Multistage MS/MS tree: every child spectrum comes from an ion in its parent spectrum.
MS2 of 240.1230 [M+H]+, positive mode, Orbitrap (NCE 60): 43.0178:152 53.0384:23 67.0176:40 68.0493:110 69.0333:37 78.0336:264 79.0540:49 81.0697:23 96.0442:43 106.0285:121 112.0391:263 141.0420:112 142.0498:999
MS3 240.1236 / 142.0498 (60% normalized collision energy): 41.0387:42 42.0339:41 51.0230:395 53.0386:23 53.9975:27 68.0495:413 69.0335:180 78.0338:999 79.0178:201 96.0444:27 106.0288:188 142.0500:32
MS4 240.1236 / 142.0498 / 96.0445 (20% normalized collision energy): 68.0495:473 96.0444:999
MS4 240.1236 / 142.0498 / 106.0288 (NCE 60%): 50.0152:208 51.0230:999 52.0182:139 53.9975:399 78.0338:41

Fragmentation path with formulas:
C12H18NO4+, minus C6H10O gives C6H8NO3+, minus CH2O2 gives C5H6NO+
C12H18NO4+, minus C6H10O gives C6H8NO3+, minus H4O2 gives C6H4NO+
1. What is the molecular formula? C12H17NO4
2. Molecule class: Hydropyridines
3. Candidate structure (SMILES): Cc1cc2c(c(=O)[nH]1)OC(C(O)CC(C)C)O2
4. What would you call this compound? Dihydroisoflavipucine
